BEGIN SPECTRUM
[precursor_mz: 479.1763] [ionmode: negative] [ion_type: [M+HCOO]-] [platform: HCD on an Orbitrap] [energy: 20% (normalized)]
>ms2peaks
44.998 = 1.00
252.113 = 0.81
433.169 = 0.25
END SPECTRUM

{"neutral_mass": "434.1776", "candidate_formulas": "C24H26N4O2S (+1.0 ppm), C16H22N10O5 (+1.5 ppm), C15H32ClFN4O5S (+3.5 ppm), C18H28ClF5N2O2 (+5.0 ppm); 94 CHNOPSFCl formulas within 5 ppm", "formula": "C24H26N4O2S", "fragments": "433.169 C24H25N4O2S-, 252.113 C15H14N3O-", "rdbe": "14", "groups": "amide, benzene ring, thiophene, pyrazole", "smiles": "CC(C)c1ccc(-c2cc3c(=O)n(CCC(=O)NCCc4cccs4)ccn3n2)cc1"}
